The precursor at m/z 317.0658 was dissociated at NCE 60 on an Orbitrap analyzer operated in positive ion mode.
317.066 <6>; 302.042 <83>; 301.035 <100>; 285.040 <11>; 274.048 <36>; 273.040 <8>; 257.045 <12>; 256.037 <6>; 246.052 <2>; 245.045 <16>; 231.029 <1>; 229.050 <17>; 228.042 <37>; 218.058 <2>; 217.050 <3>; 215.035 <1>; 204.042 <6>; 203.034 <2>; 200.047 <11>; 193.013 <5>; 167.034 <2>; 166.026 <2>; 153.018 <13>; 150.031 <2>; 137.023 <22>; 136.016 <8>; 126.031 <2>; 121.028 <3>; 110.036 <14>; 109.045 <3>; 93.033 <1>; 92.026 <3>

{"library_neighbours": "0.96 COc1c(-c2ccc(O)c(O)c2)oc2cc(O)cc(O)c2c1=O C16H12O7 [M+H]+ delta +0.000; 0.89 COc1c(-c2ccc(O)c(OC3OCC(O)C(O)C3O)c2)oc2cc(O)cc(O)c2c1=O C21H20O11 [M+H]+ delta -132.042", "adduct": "[M+H]+", "neutral_mass": "316.0583", "candidate_formulas": "C16H12O7 (+0.7 ppm), C14H12ClF3N2O (-1.6 ppm), C10H13F4N2O3P (-4.6 ppm); 41 CHNOPSFCl formulas within 5 ppm", "formula": "C16H12O7", "fragments": "302.042 C15H10O7+; 301.035 C15H9O7+; 274.048 C14H10O6+", "diagnostic_ions": "153.018 = flavonoid A-ring RDA ion (1,3A+)", "class": "Flavonoids", "name": "Azaleatin", "smiles": "COc1cc(O)cc2oc(-c3ccc(O)c(O)c3)c(O)c(=O)c12"}
